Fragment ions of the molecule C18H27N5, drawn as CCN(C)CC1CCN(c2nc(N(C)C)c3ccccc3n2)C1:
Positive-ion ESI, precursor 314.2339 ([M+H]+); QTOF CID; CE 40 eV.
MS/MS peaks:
S [> 30 %]	201.114	255.161
M [5–30 %]	72.081	172.088	227.130	241.145	243.162	314.235
W [≤ 5 %]	174.103	210.103	213.114	239.129	240.137	253.145
Ion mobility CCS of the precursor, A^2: 178.4
